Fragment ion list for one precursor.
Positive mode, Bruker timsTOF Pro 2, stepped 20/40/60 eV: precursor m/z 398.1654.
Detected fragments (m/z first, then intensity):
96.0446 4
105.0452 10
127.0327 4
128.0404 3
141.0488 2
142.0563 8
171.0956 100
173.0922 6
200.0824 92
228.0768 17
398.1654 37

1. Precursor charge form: [M+H]+
2. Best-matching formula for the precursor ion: C20H24N5O2S+
3. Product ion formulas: 228.0768 C12H10N3O2+; 200.0824 C11H10N3O+; 171.0956 C8H15N2S+; 142.0563 C6H10N2S+; 105.0452 C6H5N2+
4. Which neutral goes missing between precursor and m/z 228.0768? C8H14N2S
5. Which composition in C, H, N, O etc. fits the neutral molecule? C20H23N5O2S
6. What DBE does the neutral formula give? 12
7. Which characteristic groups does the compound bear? amide; pyridine; thiazole; pyrimidine
8. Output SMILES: CCCc1nc(NC(=O)Cc2c(C)nc(-c3cccnc3)[nH]c2=O)sc1CC
